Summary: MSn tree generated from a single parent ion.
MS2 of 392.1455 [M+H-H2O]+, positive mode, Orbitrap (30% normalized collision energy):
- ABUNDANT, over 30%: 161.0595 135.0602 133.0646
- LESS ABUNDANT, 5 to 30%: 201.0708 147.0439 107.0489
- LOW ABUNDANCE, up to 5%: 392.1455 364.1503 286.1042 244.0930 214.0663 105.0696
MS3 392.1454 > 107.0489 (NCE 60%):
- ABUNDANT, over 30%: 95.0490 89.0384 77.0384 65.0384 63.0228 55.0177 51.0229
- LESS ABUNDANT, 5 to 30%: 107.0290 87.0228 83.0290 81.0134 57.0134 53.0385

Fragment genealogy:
C24H20F2NO2+ -(C17H13F2NO)-> C7H7O+
Formula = C24H21F2NO3
Class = Beta lactams
Smiles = O=C1C(CCC(O)c2ccc(F)cc2)C(c2ccc(O)cc2)N1c1ccc(F)cc1
Name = Ezetimibe
